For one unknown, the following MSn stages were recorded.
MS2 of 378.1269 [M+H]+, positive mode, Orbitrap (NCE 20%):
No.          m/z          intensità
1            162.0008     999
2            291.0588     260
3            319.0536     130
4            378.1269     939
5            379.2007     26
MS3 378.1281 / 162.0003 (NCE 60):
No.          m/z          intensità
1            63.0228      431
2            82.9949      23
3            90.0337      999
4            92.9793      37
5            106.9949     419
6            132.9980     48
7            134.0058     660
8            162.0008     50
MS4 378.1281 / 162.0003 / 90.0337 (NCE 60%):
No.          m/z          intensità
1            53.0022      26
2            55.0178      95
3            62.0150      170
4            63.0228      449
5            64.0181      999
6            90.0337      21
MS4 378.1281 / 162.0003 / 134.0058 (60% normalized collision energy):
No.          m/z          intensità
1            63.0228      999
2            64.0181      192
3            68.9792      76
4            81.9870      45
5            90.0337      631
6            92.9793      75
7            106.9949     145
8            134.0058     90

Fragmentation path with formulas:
C21H20N3O2S+, minus C13H16N2O gives C8H4NOS+, minus CO gives C7H4NS+
Write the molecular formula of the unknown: C21H19N3O2S
Translate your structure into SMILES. CC(C)NC(=O)Cn1cc(C(=O)c2cc3cccnc3s2)c2ccccc21
